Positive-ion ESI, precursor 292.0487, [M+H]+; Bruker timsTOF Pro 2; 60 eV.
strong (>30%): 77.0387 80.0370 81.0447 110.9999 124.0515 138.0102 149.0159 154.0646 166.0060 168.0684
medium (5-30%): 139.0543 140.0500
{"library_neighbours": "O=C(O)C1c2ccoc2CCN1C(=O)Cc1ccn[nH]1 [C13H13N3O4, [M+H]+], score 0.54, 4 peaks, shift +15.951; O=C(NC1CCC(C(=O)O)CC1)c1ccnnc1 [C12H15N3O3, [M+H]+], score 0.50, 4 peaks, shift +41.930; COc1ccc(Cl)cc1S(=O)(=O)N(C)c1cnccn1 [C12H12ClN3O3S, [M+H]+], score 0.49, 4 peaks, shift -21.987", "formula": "C13H10ClN3O3", "fragments": "81.0447 C4H5N2+; 80.0370 C4H4N2+; 77.0387 C6H5+", "diagnostic_ions": "77.0387 = phenyl", "smiles": "O=C(NC(C(=O)O)c1ccc(Cl)cc1)c1ccnnc1", "name": "2-(4-chlorophenyl)-2-[(pyridazin-4-yl)formamido]acetic acid"}
